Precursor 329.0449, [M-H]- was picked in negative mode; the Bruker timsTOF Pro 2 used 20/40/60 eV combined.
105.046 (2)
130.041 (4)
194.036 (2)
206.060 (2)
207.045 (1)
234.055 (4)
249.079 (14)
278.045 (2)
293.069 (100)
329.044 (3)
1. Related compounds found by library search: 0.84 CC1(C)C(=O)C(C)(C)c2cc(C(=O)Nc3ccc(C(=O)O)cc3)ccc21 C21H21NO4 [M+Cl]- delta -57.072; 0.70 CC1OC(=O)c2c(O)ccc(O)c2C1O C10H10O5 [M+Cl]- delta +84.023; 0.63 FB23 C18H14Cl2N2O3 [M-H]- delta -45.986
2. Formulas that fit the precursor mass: C15H11ClN4O3 (+0.6 ppm), C10H8F2N6O5 (-0.7 ppm), C13H12F6OS (+2.6 ppm), C18H9F3O3 (+5.4 ppm); 105 CHNOPSFCl formulas within 10 ppm
3. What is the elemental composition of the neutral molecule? C15H11ClN4O3
4. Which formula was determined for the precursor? C15H10ClN4O3-
5. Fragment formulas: 293.069 C15H9N4O3-; 249.079 C14H9N4O-
6. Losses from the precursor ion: ClH (hydrogen chloride) to 293.069
7. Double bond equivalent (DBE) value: 12
8. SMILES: Cn1cnc(C=C(Cl)c2nc3cc(C(=O)O)ccc3c(=O)[nH]2)c1
